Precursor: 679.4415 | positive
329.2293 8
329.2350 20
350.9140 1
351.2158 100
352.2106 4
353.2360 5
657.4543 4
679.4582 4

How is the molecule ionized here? [2M+Na]+. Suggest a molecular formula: C19H28N4O. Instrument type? Bruker timsTOF Pro 2. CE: 20 eV. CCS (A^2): 260.6.
